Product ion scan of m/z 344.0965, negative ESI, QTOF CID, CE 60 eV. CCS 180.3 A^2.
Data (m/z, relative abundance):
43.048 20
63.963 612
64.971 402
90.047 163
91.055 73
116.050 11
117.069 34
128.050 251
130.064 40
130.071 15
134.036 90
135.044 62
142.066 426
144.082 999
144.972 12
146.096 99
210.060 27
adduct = [M-H]-
formula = C18H19NO4S
groups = carboxylic acid; sulfonamide; benzene ring
smiles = CC1CN(S(=O)(=O)Cc2cccc(C(=O)O)c2)Cc2ccccc21
